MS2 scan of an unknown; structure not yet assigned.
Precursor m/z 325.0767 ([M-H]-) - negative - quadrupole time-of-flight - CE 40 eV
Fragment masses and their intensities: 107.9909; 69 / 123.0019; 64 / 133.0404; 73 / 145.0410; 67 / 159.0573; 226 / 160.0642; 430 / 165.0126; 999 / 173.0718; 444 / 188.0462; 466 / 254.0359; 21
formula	C16H14N4O2S
smiles	C(Cc1c(C)[nH]c(=O)c(C#N)c1C)c1nc(-c2ccsc2)no1
